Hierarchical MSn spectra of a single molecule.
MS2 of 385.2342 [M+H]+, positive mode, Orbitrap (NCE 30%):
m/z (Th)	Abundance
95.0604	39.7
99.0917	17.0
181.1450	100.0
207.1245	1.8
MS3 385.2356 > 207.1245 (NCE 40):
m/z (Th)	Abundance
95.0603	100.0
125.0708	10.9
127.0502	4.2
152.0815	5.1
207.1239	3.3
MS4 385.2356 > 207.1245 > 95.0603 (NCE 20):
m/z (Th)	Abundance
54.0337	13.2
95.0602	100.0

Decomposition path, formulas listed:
C20H29N6O2+ -(C10H14N2O)-> C10H15N4O+ -(C5H8N2O)-> C5H7N2+
1. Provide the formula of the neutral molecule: C20H28N6O2
2. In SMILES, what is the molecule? CC(C)C(=O)Nc1ccc(NC(=O)N2CCN(Cc3nccn3C)CC2)cc1
